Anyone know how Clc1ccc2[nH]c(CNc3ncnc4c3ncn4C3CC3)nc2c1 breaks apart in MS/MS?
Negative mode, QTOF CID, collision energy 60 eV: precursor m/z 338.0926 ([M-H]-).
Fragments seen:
strong (>30%): 132.0313 133.0392 134.0466 174.0783
medium (5-30%): 92.0263 106.0289 107.0369 119.0360
